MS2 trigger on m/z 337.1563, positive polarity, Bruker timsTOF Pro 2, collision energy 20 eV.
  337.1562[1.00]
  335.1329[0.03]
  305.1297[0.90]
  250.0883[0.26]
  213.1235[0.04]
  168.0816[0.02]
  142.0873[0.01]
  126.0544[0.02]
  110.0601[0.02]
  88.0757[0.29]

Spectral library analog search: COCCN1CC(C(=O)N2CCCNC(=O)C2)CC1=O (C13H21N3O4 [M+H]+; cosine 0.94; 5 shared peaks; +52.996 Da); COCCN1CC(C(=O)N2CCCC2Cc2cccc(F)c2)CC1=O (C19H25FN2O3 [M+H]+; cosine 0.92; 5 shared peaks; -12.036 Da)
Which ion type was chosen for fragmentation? [M+H]+
Candidate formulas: C10H21FN8O2S (-0.6 ppm), C17H21FN2O4 (+1.5 ppm), C17H24N2O3S (-5.2 ppm), C17H22ClFN4 (-8.0 ppm), C13H17FN8O2 (+9.4 ppm); 49 CHNOPSFCl formulas within 10 ppm
Molecular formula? C17H21FN2O4
Write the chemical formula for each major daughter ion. 305.1297 C16H18FN2O3+; 250.0883 C13H13FNO3+; 88.0757 C4H10NO+
Neutral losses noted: CH4O (methanol) to 305.1297
Substructure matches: amide, lactam, methoxy, benzene ring, aryl fluoride
Structure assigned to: 4-(9-fluoro-2,3,4,5-tetrahydro-1,4-benzoxazepine-4-carbonyl)-1-(2-methoxyethyl)pyrrolidin-2-one
Which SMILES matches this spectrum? COCCN1CC(C(=O)N2CCOc3c(F)cccc3C2)CC1=O
